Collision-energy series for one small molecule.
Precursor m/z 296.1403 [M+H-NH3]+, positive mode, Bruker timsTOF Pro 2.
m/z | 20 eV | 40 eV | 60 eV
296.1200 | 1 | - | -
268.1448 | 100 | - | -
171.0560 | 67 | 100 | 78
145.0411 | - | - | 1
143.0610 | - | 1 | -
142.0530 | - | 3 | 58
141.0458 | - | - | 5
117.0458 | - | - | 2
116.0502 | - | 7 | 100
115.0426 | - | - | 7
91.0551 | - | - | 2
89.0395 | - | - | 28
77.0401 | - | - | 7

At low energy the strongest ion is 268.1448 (C16H18N3O+), but at high energy 116.0502 (C8H6N+) outgrows it.
1. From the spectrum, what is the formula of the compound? C17H20N4O2
2. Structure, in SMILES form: NC(=O)C1(NC(=O)c2ccn(-c3ccccc3)n2)CCCCC1
